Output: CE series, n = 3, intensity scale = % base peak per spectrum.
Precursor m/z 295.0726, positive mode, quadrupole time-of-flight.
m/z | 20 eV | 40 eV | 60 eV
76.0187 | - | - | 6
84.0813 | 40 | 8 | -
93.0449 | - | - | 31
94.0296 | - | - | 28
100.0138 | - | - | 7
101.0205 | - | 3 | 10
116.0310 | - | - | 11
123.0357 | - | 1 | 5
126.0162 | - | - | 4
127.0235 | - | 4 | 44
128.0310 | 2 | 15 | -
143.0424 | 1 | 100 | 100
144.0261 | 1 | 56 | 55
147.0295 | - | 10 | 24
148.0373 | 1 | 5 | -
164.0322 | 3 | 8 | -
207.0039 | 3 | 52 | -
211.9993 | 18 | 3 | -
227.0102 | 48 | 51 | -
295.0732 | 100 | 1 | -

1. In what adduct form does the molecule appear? [M+H]+
2. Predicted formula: C11H13F3N2O2S
3. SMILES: CC1CC(NS(=O)(=O)c2ccc(C(F)(F)F)nc2)C1
4. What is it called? N-(3-methylcyclobutyl)-6-(trifluoromethyl)pyridine-3-sulfonamide
